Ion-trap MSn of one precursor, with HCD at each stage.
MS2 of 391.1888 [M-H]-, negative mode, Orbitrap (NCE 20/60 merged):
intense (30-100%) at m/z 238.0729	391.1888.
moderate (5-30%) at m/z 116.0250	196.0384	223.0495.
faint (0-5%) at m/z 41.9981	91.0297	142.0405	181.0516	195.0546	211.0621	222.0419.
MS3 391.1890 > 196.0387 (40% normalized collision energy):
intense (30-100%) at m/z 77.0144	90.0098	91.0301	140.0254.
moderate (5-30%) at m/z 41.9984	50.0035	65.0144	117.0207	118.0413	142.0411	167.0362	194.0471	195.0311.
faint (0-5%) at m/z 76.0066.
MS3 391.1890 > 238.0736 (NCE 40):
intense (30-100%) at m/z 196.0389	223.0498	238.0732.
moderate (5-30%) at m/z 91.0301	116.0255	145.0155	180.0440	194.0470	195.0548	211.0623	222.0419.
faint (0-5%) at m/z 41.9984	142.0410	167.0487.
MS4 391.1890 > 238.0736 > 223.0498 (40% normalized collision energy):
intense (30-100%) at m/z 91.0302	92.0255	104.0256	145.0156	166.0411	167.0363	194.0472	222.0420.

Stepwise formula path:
C21H23N6O2- -(C9H15NO)-> C12H8N5O- -(CH3)-> C11H5N5O-
FORMULA	C21H24N6O2
SMILES	COC1C2CC3CN(C(=O)Nc4c(-c5cnn(C)c5)nc5ccccn45)C1C3C2
